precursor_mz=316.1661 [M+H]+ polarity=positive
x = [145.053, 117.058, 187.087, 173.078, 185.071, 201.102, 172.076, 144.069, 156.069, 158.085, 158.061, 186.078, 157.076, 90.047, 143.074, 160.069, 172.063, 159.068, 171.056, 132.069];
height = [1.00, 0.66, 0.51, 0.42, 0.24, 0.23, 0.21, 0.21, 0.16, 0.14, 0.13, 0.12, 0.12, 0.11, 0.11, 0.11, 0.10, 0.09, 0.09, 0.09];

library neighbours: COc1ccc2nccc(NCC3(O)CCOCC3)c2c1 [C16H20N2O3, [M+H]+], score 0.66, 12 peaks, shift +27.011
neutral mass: 315.1583
formula: C17H21N3O3
smiles: COCC(=O)N1CCN(c2ccnc3ccc(OC)cc23)CC1
name: 2-methoxy-1-[4-(6-methoxyquinolin-4-yl)piperazin-1-yl]ethan-1-one
instrument: Bruker timsTOF Pro 2
collision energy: 60 eV
ccs: 174.6
